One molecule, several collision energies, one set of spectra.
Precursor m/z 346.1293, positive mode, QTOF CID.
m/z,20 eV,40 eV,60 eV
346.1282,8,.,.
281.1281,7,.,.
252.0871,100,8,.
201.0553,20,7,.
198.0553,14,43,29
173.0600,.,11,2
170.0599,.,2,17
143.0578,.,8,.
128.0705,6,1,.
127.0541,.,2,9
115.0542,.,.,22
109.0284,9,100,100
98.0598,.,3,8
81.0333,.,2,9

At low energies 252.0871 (C12H14NO5+) dominates the spectrum; 109.0284 (C6H5O2+) does so at high energies.
{"adduct": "[M+H]+", "fragments": "252.0871 C12H14NO5+; 201.0553 C12H9O3+; 198.0553 C12H8NO2+; 173.0600 C11H9O2+; 170.0599 C11H8NO+; 109.0284 C6H5O2+", "formula": "C18H19NO6", "smiles": "O=C(O)CC1CN(C(=O)c2occc2COc2ccccc2)CCO1"}
